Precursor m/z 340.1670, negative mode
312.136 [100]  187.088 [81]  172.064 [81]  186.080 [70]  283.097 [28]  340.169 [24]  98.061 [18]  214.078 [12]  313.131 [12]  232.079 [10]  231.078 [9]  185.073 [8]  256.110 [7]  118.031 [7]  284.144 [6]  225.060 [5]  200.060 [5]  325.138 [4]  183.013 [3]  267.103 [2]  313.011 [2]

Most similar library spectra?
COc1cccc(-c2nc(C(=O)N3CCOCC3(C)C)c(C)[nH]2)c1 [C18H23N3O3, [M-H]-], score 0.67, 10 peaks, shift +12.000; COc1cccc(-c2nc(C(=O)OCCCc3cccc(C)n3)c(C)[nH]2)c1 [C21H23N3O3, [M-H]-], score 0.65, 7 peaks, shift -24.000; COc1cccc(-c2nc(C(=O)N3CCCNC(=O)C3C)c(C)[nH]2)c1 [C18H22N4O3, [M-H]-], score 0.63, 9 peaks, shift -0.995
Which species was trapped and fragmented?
[M-H]-
Candidate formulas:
C19H23N3O3 (+1.0 ppm), C17H28NO4P (-3.9 ppm), C14H23F4N3O2 (+4.8 ppm), C14H21F2N7O (-9.6 ppm); 42 CHNOPSFCl formulas within 10 ppm
What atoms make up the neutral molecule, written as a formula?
C19H23N3O3
Proposed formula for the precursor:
C19H22N3O3-
Peak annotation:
312.136 C17H18N3O3-, 283.097 C15H13N3O3-, 187.088 C11H11N2O-, 186.080 C11H10N2O-, 172.064 C10H8N2O-
Output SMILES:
COc1cccc(-c2nc(C(=O)N3CCOCC34CCC4)c(C)[nH]2)c1
Instrument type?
Bruker timsTOF Pro 2
Energy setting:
40 eV
Collision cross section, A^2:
198.7
